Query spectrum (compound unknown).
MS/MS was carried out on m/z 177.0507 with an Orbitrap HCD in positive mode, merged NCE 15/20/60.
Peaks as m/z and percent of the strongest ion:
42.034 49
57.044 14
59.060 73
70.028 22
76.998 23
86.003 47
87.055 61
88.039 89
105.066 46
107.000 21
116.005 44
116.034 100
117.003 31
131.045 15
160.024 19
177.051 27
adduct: [M+H]+
formula: C5H8N2O5
groups: carboxylic acid; amide; primary amine
smiles: NC(CNC(=O)C(=O)O)C(=O)O
name: Dencichin
main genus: Lathyrus
